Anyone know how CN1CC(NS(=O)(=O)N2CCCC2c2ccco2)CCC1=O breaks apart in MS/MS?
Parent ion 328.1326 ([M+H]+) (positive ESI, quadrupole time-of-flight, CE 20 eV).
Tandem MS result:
112.0761  12 (C6H10NO+), 121.0651  24 (C8H9O+), 129.1027  100 (C6H13N2O+), 136.0758  5 (C8H10NO+), 138.0919  29 (C8H12NO+), 191.0495  19, 200.0375  5 (C8H10NO3S+), 328.1331  97 (C14H22N3O4S+)
